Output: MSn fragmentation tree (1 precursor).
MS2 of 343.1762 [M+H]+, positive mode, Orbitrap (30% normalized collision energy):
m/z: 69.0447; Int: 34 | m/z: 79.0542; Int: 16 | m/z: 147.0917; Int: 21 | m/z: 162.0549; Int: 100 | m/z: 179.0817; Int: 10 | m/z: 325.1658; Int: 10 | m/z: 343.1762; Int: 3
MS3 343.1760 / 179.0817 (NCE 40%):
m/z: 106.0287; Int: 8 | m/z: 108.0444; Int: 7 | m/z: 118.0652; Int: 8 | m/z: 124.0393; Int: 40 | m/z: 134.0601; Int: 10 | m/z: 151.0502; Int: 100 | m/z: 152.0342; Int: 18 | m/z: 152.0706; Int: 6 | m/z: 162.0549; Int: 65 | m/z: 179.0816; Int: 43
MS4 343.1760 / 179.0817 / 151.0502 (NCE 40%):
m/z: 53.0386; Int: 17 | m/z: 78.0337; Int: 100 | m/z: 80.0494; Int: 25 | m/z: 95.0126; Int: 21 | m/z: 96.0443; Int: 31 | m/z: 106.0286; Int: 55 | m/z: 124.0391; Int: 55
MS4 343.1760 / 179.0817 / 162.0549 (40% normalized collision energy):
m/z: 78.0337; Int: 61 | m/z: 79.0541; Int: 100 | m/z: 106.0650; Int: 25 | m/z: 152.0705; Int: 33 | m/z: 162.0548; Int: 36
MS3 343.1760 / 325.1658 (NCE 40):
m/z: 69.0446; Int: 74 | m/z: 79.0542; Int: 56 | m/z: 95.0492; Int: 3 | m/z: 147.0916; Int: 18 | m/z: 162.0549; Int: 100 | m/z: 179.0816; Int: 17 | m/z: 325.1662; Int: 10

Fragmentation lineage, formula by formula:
C18H23N4O3+, minus C9H12N2O gives C9H11N2O2+, minus C2H4 gives C7H7N2O2+
C18H23N4O3+, minus C9H12N2O gives C9H11N2O2+, minus H3N gives C9H8NO2+
C18H23N4O3+, minus H2O gives C18H21N4O2+
1. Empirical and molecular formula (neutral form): C18H22N4O3
2. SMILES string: O=C(NC1CC(Cn2cccn2)CC1O)c1cnc2c(c1)CCCO2
